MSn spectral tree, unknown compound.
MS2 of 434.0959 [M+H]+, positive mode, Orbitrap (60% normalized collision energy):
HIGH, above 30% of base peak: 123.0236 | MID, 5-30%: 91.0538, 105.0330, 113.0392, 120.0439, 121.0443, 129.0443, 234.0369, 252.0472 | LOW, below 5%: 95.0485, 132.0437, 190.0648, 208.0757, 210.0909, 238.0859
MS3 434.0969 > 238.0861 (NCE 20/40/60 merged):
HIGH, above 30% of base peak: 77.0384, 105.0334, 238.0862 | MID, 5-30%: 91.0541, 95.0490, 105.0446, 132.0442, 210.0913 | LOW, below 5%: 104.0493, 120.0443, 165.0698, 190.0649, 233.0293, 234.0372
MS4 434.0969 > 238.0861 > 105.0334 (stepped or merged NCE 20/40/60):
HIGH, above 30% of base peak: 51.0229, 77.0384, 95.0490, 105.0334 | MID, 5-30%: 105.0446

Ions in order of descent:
C23H17FN3O3S+ -(C8H5FN2OS)-> C15H12NO2+ -(C8H7NO)-> C7H5O+
Q: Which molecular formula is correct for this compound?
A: C23H16FN3O3S
Q: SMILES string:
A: o1c(SCC(=O)Nc2ccccc2C(=O)c2ccccc2)nnc1-c1cccc(F)c1
Q: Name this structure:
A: N-(2-benzoylphenyl)-2-[[5-(3-fluorophenyl)-1,3,4-oxadiazol-2-yl]sulfanyl]acetamide
